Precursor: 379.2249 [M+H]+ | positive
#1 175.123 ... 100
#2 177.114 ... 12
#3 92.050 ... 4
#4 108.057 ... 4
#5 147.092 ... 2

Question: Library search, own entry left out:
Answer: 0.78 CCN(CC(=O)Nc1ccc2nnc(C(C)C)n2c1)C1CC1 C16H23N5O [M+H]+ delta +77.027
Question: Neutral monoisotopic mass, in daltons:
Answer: 378.2168
Question: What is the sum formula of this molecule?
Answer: C21H26N6O
Question: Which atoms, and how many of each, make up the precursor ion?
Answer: C21H27N6O+
Question: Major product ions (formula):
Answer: 177.114 C9H13N4+, 175.123 C11H15N2+, 92.050 C6H6N+
Question: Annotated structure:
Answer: CC(C)c1nnc2ccc(NC(=O)C3CCCCN3Cc3ccncc3)cn12
Question: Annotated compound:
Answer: N-[3-(propan-2-yl)-[1,2,4]triazolo[4,3-a]pyridin-6-yl]-1-[(pyridin-4-yl)methyl]piperidine-2-carboxamide
Question: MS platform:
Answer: Bruker timsTOF Pro 2
Question: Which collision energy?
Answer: 40 eV
Question: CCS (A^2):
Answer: 205.7
